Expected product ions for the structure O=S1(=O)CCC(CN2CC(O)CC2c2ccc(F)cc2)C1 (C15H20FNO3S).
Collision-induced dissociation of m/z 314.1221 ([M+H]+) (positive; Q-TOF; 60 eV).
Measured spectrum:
162.071	100	C10H9FN+
109.045	83	C7H6F+
146.053	73	C10H7F+
147.061	38	C10H8F+
133.034	24	C5H9O2S+
148.057	21	C9H7FN+
135.059	19	C9H8F+
127.053	16	C10H7+
133.030	12
69.070	12	C5H9+
77.038	12	C6H5+
157.075	10
145.076	8
101.039	8
135.063	8
93.056	7
133.045	6	C9H6F+
68.050	5	C4H6N+
